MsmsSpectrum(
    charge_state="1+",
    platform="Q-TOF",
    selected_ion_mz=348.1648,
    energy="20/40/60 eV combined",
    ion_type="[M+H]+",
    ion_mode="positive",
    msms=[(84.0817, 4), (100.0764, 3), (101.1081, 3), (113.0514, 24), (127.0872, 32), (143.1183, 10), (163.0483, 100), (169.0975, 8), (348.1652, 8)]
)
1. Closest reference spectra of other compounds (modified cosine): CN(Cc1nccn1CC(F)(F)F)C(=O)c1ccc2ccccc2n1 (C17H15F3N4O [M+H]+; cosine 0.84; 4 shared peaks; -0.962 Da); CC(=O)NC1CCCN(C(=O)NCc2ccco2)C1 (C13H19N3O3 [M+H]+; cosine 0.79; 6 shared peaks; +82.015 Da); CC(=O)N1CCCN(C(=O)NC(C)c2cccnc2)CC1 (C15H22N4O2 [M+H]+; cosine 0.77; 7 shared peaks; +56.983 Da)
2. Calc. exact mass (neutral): 347.1569
3. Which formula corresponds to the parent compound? C14H20F3N5O2
4. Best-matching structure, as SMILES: CC(=O)N1CCCN(C(=O)NC(c2cnn(C)c2)C(F)(F)F)CC1
